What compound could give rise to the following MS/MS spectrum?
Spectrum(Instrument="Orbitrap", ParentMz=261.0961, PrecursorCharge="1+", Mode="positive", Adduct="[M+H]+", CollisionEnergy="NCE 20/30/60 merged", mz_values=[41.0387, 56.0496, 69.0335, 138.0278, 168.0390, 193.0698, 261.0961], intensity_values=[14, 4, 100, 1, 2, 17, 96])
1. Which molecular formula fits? C10H11F3N4O
2. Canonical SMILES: O=C(C1CC1)N1CCn2c(nnc2C(F)(F)F)C1
